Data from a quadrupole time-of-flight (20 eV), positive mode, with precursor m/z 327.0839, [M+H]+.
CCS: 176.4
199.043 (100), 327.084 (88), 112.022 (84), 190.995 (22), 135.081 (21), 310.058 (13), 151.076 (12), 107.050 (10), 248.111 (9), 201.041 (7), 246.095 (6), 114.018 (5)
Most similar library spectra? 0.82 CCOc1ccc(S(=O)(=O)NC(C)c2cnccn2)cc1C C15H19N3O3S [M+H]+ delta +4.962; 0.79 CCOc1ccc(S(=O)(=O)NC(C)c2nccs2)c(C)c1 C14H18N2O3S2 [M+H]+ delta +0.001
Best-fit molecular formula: C14H18N2O3S2
Which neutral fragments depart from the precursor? H3N (ammonia) to 310.058
SMILES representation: CCOc1ccc(S(=O)(=O)NCc2nc(C)cs2)c(C)c1
Exam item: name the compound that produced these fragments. 4-ethoxy-2-methyl-N-[(4-methyl-1,3-thiazol-2-yl)methyl]benzene-1-sulfonamide
